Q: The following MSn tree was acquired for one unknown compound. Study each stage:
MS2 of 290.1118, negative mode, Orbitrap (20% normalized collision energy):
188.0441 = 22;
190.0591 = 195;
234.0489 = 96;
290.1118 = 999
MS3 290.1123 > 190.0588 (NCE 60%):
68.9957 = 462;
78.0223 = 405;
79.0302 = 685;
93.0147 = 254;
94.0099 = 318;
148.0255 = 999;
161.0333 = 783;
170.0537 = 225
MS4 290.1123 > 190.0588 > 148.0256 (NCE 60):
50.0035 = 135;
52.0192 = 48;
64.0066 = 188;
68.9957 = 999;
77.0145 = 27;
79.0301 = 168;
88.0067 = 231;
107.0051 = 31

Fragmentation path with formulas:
C12H15F3N3O2- -(C5H8O2)-> C7H7F3N3- -(C2H4N)-> C5H3F3N2-
How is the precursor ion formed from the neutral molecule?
[M-H]-
Formula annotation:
C12H16F3N3O2
Proposed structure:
CC(C)(C)OC(=O)N1CCc2c(C(F)(F)F)n[nH]c2C1
